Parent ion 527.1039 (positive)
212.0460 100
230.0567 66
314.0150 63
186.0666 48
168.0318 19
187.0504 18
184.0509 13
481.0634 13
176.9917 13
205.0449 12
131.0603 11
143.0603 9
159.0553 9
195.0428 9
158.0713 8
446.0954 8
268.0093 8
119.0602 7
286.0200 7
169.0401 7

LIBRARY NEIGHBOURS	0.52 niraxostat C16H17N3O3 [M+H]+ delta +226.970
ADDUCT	[M+H]+
FORMULA	C24H17ClF2N6O4
NEUTRAL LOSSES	C2H6O (ethanol) to 481.0634
NAME	Mycro3
SMILES	CCOC(=O)c1cnn(-c2ccccc2)c1NC(=O)c1cc2nc(-c3ccco3)cc(C(F)(F)Cl)n2n1
INSTRUMENT	Orbitrap ID-X
COLLISION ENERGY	NCE 60
